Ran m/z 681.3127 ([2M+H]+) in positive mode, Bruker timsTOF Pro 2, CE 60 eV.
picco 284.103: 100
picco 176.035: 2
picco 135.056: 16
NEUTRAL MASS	340.1535
FORMULA	C18H20N4O3
GROUPS	amide, methoxy, benzene ring, pyrazole
SMILES	COc1ccc(NC(=O)c2cc(C3CC3)[nH]n2)c(C(=O)NC2CC2)c1
